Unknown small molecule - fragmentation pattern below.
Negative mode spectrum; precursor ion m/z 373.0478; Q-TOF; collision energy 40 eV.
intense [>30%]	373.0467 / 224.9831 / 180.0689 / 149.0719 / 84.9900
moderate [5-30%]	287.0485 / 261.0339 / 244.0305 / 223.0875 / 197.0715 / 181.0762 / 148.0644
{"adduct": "[M-H]-", "formula": "C15H13F3N2O4S", "smiles": "O=C(C)Nc1ccc(NS(=O)(=O)c2cccc(OC(F)(F)F)c2)cc1"}
